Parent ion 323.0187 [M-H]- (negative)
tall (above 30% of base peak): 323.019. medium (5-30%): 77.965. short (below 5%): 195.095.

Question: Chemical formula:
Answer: C10H16N2O4S3
Question: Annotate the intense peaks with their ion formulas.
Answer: 77.965 NO2S-
Question: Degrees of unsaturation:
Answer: 4
Question: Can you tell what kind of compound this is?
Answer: Organoheterocyclic compounds > Thiophenes > 2,3,5-trisubstituted thiophenes
Question: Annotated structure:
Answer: CCNC1CC(C)S(=O)(=O)c2sc(S(N)(=O)=O)cc21
Question: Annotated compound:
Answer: dorzolamide
Question: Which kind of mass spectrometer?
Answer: Orbitrap ID-X
Question: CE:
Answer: 20% (normalized)
